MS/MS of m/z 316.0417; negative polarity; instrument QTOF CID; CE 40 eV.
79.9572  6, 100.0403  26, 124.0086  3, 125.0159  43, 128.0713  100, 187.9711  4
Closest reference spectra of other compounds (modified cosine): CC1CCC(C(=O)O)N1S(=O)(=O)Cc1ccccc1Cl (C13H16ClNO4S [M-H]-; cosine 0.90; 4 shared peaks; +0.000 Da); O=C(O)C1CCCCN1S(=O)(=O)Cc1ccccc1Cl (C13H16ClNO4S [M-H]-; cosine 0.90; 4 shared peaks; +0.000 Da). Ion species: [M-H]-. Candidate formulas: C13H16ClNO4S (+0.4 ppm), C11H13ClFN5OS (-7.4 ppm), C8H16FN3O5S2 (-8.1 ppm); 70 CHNOPSFCl formulas within 10 ppm. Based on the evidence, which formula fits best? C13H16ClNO4S. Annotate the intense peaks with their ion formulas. 128.0713 C6H10NO2-, 125.0159 C7H6Cl-, 100.0403 C4H6NO2-. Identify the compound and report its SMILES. O=C(O)CN(C1CCC1)S(=O)(=O)Cc1ccccc1Cl.
